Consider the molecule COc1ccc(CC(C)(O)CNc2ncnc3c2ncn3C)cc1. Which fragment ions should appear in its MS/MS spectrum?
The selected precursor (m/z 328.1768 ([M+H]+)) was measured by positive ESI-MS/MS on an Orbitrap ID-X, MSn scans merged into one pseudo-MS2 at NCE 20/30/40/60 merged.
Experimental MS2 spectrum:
tall	78.0463 121.0647 162.0773 310.1662
medium	51.0229 52.0307 65.0385 77.0385 79.0290 91.0541 95.0490 106.0402 133.0508 146.0726 161.0960 328.1760
short	103.0541 131.0491 135.0665 202.1087
